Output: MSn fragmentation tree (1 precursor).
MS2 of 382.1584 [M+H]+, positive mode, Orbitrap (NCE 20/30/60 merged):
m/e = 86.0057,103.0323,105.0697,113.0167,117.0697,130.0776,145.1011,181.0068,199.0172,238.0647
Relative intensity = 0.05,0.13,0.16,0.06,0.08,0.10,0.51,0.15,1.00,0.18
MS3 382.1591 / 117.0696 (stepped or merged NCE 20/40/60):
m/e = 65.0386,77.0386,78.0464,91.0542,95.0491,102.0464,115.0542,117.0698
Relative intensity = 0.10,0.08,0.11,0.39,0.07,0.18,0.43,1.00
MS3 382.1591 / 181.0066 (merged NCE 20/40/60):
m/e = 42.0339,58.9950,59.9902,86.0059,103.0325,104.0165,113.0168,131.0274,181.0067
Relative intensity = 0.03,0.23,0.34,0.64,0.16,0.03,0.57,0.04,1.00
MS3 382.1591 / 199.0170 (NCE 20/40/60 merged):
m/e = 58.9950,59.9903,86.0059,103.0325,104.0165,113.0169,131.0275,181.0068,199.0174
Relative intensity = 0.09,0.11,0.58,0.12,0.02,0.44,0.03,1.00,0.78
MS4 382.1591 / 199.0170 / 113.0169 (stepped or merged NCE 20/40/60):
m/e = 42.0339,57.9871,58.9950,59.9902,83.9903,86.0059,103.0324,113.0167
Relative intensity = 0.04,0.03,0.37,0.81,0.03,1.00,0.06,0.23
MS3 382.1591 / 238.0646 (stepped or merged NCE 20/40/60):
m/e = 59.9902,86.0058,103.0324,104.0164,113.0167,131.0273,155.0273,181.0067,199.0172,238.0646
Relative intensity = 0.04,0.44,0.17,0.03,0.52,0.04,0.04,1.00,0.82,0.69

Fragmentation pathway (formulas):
C21H24N3O2S+, minus C12H15N3O2S gives C9H9+
C21H24N3O2S+, minus C14H19N gives C7H5N2O2S+
C21H24N3O2S+, minus C11H12 gives C10H12N3O2S+
- Write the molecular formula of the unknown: C21H23N3O2S
- Molecular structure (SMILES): C1C(c2ccccc2C)CC1N(C(=O)c1cnc2n(c1=O)CCS2)C1CC1
